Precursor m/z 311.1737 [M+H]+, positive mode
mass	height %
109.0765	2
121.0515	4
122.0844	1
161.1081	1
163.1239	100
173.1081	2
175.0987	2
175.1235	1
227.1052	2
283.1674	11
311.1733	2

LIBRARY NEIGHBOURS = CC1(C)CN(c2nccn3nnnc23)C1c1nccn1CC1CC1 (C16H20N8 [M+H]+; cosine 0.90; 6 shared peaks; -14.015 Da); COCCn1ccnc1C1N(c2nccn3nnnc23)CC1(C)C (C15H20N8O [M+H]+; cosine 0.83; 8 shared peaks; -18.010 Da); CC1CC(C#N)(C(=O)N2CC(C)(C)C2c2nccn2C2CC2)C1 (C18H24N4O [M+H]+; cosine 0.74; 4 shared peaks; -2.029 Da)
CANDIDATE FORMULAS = C15H18N8 (+3.2 ppm), C9H20F2N8O2 (-4.2 ppm), C19H22N2O2 (-5.5 ppm); 24 CHNOPSFCl formulas within 10 ppm
FORMULA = C15H18N8
PRECURSOR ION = C15H19N8+
FRAGMENTS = 163.1239 C10H15N2+
GROUPS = imidazole
SMILES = CC1(C)CN(c2nccn3nnnc23)C1c1nccn1C1CC1
INSTRUMENT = Bruker timsTOF Pro 2
COLLISION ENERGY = 20 eV
CCS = 169.1
